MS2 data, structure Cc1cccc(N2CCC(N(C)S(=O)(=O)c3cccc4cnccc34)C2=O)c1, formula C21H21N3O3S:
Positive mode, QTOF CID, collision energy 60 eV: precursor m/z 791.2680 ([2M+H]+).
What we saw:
120.0809 6 C8H10N+
146.0597 4 C9H8NO+
174.0909 5 C11H12NO+
203.1178 9 C12H15N2O+
249.0689 9 C12H13N2O2S+
396.1378 100 C21H22N3O3S+
Ion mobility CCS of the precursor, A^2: 274.7
